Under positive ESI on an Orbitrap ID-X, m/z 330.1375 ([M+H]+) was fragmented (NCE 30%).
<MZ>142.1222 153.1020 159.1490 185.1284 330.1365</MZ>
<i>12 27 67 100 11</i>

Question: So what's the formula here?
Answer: C15H21ClFN3O2
Question: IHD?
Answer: 6
Question: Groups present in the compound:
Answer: methoxy, tertiary amine, urea, benzene ring, pyrrolidine, aryl fluoride, aryl chloride
Question: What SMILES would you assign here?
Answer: COCCN1CCC(CNC(=O)Nc2ccc(F)c(Cl)c2)C1
